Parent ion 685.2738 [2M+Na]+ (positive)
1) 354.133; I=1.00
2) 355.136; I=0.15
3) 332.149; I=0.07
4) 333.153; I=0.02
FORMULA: C18H21NO5
INSTRUMENT: Bruker timsTOF Pro 2
COLLISION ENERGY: 20 eV
CCS: 254.3
